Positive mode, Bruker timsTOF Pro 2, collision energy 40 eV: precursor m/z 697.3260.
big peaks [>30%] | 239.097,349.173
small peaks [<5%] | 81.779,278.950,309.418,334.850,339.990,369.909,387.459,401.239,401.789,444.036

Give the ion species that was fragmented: [2M+H]+. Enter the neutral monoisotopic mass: 348.1605. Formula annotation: C19H25ClN2O2. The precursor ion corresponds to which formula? C38H51Cl2N4O4+.
